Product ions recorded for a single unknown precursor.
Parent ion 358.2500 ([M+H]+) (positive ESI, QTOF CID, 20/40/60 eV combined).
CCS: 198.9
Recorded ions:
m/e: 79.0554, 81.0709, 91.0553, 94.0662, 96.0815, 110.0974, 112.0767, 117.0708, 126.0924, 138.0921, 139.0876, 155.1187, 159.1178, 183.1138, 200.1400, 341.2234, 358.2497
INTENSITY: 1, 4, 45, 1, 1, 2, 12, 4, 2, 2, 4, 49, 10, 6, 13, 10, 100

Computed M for [M+H]+: 358.2500 - 1.0073 = 357.2427
A 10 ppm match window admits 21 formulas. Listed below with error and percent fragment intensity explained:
C18H32FN3O3 -0.1 ppm, 86%
C21H31N3O2 +3.1 ppm, 100%
C14H28FN9O +7.4 ppm, 100%
Parsimony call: C21H31N3O2 (+3.1 ppm, RDBE 8) beats C14H28FN9O, which covers the fragments equally but needs more heteroatom kinds.
Candidate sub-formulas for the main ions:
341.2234 C21H29N2O2+, loss of ammonia (H3N)
200.1400 C9H18N3O2+, loss of C12H14
183.1138 C9H15N2O2+, loss of C12H17N
159.1178 C12H15+, loss of C9H17N3O2
155.1187 C8H15N2O+, loss of C13H17NO
112.0767 C6H10NO+, loss of C15H22N2O
91.0553 C7H7+, loss of C14H25N3O2; benzyl/tropylium
Substructure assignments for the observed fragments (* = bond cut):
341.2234 *C(=O)CC1CCN(CC(=O)NC(c2ccccc2)C2CCCC2)CC1
200.1400 *NC(=O)CN1CCC(CC(N)=O)CC1
183.1138 *C(=O)CN1CCC(CC(N)=O)CC1
159.1178 *C(c1ccccc1)C1CCCC1
ID: NC(=O)CC1CCN(CC(=O)NC(c2ccccc2)C2CCCC2)CC1  FORMULA: C21H31N3O2
